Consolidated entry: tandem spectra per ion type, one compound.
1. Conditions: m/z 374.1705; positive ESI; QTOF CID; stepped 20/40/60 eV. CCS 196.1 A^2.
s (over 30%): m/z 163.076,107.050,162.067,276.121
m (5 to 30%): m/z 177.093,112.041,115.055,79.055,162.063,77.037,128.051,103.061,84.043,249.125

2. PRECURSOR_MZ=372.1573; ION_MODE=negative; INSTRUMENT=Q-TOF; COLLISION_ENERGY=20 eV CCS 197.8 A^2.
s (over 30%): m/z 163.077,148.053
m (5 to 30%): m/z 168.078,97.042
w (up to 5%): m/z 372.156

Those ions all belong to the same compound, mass 373.1632 from 374.1705 as [M+H]+, 373.1646 from 372.1573 as [M-H]-.
1. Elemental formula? C19H23N3O5
2. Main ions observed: from the [M+H]+ precursor, 177.093 C11H13O2+; 163.076 C10H11O2+; 162.067 C8H8N3O+; 112.041 C5H6NO2+; 107.050 C7H7O+
3. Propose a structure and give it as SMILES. CC=Cc1ccc(OCC(=O)N(C)CC(=O)Nc2cc(C)on2)c(OC)c1
4. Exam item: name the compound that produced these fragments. 2-[2-methoxy-4-(prop-1-en-1-yl)phenoxy]-N-methyl-N-{[(5-methyl-1,2-oxazol-3-yl)carbamoyl]methyl}acetamide
